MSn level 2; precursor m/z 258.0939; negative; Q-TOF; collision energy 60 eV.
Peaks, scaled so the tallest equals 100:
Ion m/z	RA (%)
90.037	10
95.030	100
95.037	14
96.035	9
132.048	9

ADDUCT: [M-H]-
NEUTRAL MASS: 259.1009
FORMULA: C15H14FNO2
FRAGMENTS: 95.030 C6H4F-
SMILES: COCc1cccc(NC(=O)c2ccc(F)cc2)c1
NAME: 4-fluoro-N-[3-(methoxymethyl)phenyl]benzamide
